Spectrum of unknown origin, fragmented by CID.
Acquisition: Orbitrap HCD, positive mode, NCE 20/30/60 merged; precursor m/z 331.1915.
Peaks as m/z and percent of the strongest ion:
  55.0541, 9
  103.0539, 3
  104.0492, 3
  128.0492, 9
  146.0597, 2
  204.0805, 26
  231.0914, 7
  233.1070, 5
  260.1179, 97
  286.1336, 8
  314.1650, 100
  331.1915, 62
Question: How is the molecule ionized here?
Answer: [M+H]+
Question: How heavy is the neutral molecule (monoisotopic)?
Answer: 330.1844
Question: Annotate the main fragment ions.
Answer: 314.1650 C21H20N3+, 286.1336 C19H16N3+, 260.1179 C17H14N3+, 233.1070 C16H13N2+, 231.0914 C16H11N2+, 55.0541 C4H7+
Question: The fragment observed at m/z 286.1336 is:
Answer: C19H16N3+
Question: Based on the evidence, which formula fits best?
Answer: C21H22N4
Question: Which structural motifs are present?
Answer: primary amine, aniline nitrogen, benzene ring, piperidine
Question: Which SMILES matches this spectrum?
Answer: NC1CCN(c2cnc(-c3ccccc3)c(-c3ccccc3)n2)CC1
Question: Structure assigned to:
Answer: 1-(5,6-DIPHENYLPYRAZIN-2-YL)PIPERIDIN-4-AMINE
